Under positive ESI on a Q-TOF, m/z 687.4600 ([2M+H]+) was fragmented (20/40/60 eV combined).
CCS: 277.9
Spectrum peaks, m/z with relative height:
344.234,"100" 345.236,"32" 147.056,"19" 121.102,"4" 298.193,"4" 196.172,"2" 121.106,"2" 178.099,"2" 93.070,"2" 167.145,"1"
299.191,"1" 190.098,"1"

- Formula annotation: C20H29N3O2
- Assigned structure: N(C)(C(=O)c1cnc(C2CC2)nc1)C1CC(OCC)C12CCCCC2
